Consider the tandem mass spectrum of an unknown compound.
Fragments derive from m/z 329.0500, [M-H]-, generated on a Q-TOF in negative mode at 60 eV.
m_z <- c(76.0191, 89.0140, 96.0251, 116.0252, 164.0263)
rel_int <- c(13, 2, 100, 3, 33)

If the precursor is [M-H]-, then M = 329.0500 + 1.0073 = 330.0573 Da.
Formula: C15H11FN4O2S, -4.2 ppm, RDBE 12 (one of 96 candidates at 10 ppm).
Peak-by-peak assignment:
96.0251 C5H3FN-, loss of C10H7N3O2S
76.0191 C5H2N-, loss of C10H8FN3O2S
Annotated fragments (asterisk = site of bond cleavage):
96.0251 *c1ccncc1F
76.0191 *c1ccncc1*
What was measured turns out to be N(C(=O)c1ccncc1F)c1nc(-c2cccc(OC)c2)ns1, i.e. C15H11FN4O2S.
Alternative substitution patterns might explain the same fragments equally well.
